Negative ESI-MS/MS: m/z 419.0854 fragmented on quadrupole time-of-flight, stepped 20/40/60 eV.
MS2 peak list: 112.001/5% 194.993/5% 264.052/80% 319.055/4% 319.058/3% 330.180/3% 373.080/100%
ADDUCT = [M+HCOO]-
FORMULA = C14H14ClF3N6O
SMILES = O=C(Cn1ccnn1)N1CCN(c2ncc(C(F)(F)F)cc2Cl)CC1
